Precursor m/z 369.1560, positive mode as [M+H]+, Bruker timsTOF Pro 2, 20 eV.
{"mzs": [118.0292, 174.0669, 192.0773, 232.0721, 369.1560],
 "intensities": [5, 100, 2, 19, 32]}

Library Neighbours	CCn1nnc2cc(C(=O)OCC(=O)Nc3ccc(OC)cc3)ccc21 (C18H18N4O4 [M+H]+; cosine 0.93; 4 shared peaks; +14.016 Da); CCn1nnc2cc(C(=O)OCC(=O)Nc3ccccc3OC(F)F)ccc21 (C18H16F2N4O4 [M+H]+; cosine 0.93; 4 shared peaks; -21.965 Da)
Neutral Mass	368.1485
Formula	C19H20N4O4
Fragments	232.0721 C11H10N3O3+, 174.0669 C9H8N3O+, 118.0292 C7H4NO+
Smiles	CCn1nnc2cc(C(=O)OCC(=O)Nc3cc(C)ccc3OC)ccc21
